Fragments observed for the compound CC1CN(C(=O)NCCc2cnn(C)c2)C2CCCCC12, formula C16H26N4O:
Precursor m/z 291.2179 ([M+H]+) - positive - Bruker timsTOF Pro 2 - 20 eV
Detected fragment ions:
big peaks (>30%) | 166.1232 [C10H16NO+]
mid-size peaks (5-30%) | 109.0652 [C7H9O+] 140.1439 [C9H18N+] 291.2183 [C16H27N4O+]
small peaks (<5%) | 123.1173 [C9H15+]
